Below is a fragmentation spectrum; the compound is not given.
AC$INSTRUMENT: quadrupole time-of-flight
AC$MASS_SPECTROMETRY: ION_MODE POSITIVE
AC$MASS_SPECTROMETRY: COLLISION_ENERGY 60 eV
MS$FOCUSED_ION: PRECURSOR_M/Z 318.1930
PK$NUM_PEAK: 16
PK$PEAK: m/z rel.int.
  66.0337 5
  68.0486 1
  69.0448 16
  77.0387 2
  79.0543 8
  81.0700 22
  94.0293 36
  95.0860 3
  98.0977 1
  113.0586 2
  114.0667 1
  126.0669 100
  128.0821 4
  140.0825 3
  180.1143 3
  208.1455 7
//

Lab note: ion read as [M+H]+, so M = 318.1930 - 1.0073 = 317.1857 Da.
At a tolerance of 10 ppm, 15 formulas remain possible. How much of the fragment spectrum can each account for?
C16H23N5O2 +1.7 ppm, 100%
C13H24FN5O3 -1.9 ppm, 100%
C14H28N3O3P -3.5 ppm, 100%
C13H27N5O2S -8.9 ppm, 100%
C14H22F3N5 +9.4 ppm, 96%
Rather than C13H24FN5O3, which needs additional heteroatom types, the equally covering C16H23N5O2 is selected (+1.7 ppm, RDBE 8).
Interpretation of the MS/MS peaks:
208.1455 C11H18N3O+, loss of C5H6N2O
180.1143 C9H14N3O+, loss of C7H10N2O
140.0825 C6H10N3O+, loss of C10H14N2O
128.0821 C5H10N3O+, loss of C11H14N2O
126.0669 C5H8N3O+, loss of C11H16N2O
94.0293 C5H4NO+, loss of C11H20N4O
81.0700 C6H9+, loss of C10H15N5O2
79.0543 C6H7+, loss of C10H17N5O2
66.0337 C4H4N+, loss of C12H20N4O2
Substructure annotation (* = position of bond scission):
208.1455 *C1CCCCC1Cc1nn(C)c(=O)n1C
180.1143 *CCCC(*)Cc1nn(C)c(=O)n1C
140.0825 *C(*)Cc1nn(C)c(=O)n1C
128.0821 *Cc1nn(C)c(=O)n1C
Solution: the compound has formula C16H23N5O2 and SMILES Cn1nc(CC2CCCCC2NC(=O)c2ccc[nH]2)n(C)c1=O.
